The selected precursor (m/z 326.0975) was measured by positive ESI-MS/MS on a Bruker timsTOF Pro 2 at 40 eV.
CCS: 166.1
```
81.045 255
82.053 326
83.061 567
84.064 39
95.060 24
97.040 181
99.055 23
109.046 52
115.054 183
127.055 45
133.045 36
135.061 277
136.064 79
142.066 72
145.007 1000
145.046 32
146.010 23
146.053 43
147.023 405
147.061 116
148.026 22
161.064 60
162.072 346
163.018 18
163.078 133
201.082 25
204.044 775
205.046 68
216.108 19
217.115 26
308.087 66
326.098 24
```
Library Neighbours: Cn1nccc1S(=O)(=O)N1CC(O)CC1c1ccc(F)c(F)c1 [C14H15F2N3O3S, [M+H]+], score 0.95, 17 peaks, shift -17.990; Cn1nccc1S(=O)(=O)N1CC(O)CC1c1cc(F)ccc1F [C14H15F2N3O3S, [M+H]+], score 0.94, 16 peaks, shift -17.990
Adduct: [M+H]+
Neutral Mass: 325.0896
Candidate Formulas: C14H16FN3O3S (+1.8 ppm), C17H12F5N (+3.8 ppm), C9H16F5N3O2S (+5.8 ppm), C16H17ClFNO3 (+6.5 ppm), C7H16F4N5O3P (-7.6 ppm); 63 CHNOPSFCl formulas within 10 ppm
Formula: C14H16FN3O3S
Fragments: 204.044 C6H10N3O3S+, 145.007 C4H5N2O2S+, 83.061 C4H7N2+
Smiles: C1C(O)CN(S(=O)(=O)c2ccnn2C)C1c1ccc(F)cc1
